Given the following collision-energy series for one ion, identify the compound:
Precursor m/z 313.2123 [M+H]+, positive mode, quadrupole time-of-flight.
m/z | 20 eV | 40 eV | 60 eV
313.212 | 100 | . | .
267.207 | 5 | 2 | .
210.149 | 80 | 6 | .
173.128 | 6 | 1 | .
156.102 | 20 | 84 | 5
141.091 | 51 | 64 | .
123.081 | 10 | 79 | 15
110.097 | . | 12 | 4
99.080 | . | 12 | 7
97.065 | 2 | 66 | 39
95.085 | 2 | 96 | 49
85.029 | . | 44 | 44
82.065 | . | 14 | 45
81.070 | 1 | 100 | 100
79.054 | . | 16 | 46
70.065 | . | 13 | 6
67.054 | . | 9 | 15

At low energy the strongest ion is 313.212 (C16H29N2O4+), but at high energy 81.070 (C6H9+) outgrows it.
Q: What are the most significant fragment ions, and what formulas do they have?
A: 210.149 C12H20NO2+; 156.102 C8H14NO2+; 141.091 C8H13O2+; 123.081 C8H11O+; 110.097 C7H12N+; 99.080 C6H11O+; 97.065 C6H9O+; 95.085 C7H11+
Q: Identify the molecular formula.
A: C16H28N2O4
Q: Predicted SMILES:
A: CCN(CC(=O)O)C1CC(NC(=O)CCC2CCCCO2)C1
